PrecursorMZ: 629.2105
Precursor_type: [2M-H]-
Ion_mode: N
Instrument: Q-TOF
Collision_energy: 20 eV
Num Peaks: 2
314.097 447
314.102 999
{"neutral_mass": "315.1082", "formula": "C15H16F3NO3", "precursor_ion": "C30H31F6N2O6-"}
